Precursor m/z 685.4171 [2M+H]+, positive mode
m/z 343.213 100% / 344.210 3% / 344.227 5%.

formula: C19H26N4O2
fragments: 343.213 C19H27N4O2+
instrument: Bruker timsTOF Pro 2
collision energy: 40 eV
ccs: 272.7
